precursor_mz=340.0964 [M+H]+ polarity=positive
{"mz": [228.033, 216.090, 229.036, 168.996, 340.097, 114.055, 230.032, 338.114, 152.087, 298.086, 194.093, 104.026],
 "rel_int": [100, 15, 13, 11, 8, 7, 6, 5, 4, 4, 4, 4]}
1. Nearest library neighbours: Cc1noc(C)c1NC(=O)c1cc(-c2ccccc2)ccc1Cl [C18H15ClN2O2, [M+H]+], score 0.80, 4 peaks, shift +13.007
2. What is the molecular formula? C14H17N3O5S
3. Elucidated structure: CON(C)S(=O)(=O)c1cccc(C(=O)Nc2c(C)noc2C)c1
4. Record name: N-(3,5-dimethyl-1,2-oxazol-4-yl)-3-[methoxy(methyl)sulfamoyl]benzamide
5. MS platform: Bruker timsTOF Pro 2
6. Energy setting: 20 eV
7. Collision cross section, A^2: 185.4
